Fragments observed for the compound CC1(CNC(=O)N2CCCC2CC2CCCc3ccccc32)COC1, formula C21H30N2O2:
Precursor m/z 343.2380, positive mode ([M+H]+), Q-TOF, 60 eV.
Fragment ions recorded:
[131.0862,100] [C10H11+] | [91.0548,50] [C7H7+] | [70.0662,27] [C4H8N+] | [129.0704,21] [C10H9+] | [117.0705,20] [C9H9+] | [98.0605,16] [C5H8NO+] | [116.0625,12] [C9H8+] | [115.0548,11] [C9H7+] | [128.0625,9] [C10H8+] | [143.0860,6] [C11H11+] | [157.1016,4] [C12H13+] | [142.0776,2] [C11H10+] | [141.0709,2] [C11H9+]
Ion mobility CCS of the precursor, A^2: 180.2
